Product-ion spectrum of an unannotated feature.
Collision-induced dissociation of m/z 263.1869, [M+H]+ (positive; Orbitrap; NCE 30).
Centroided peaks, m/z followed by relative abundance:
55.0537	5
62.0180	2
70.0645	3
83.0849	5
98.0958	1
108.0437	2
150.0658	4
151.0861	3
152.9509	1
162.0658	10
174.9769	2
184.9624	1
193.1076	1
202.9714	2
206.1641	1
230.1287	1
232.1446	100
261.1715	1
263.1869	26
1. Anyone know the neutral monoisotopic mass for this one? 262.1794
2. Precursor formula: C14H23N4O+
3. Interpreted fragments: 232.1446 C13H18N3O+, 162.0658 C8H8N3O+, 150.0658 C7H8N3O+, 83.0849 C6H11+, 55.0537 C4H7+
4. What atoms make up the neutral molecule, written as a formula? C14H22N4O
5. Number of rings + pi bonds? 6
6. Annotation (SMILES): CNC(=O)Nc1cnc(N2CCCCC2C)c(C)c1
